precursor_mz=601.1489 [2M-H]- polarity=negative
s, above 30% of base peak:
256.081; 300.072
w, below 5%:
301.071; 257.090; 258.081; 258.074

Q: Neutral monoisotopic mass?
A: 301.0784
Q: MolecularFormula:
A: C13H16FNO4S
Q: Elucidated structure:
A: Cc1cc(F)cc(S(=O)(=O)N2CCCC(C(=O)O)C2)c1
Q: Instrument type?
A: Bruker timsTOF Pro 2
Q: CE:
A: 40 eV
Q: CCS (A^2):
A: 224.5
